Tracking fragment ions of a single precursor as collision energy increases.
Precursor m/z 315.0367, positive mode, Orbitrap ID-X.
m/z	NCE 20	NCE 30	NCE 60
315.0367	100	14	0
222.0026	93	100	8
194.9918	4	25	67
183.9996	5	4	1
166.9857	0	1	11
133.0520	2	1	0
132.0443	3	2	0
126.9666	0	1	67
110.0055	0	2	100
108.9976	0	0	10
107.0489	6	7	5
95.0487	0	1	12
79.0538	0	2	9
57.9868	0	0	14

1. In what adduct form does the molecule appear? [M+H]+
2. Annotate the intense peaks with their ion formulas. 222.0026 C8H6N4S2+, 95.0487 C6H7O+
3. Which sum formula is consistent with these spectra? C14H10N4OS2
4. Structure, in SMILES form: n12nc(COc3ccccc3)sc1nnc2-c1cccs1
